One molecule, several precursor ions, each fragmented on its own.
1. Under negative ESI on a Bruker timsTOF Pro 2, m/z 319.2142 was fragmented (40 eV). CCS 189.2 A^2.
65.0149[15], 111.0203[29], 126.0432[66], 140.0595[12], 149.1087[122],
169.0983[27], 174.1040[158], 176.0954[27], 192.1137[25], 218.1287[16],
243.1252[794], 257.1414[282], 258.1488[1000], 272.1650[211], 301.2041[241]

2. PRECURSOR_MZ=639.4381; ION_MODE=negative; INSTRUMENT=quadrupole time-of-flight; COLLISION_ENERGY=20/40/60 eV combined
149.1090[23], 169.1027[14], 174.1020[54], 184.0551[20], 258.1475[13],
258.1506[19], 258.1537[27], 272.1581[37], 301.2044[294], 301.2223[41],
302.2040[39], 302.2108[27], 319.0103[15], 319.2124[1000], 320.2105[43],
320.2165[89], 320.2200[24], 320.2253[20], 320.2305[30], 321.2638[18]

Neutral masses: 320.2215 from 319.2142 as [M-H]-, 320.2227 from 639.4381 as [2M-H]-.
1. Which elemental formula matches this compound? C17H28N4O2
2. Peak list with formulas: from the [M-H]- precursor, 301.2041 C17H25N4O-; 257.1414 C14H17N4O-; 243.1252 C13H15N4O-; 174.1040 C10H12N3-; 149.1087 C9H13N2-
3. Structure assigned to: 2-[(3-cyclohexyl-1H-pyrazol-5-yl)formamido]-2-ethyl-3-methylbutanamide
4. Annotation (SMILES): CCC(NC(=O)c1cc(C2CCCCC2)n[nH]1)(C(N)=O)C(C)C
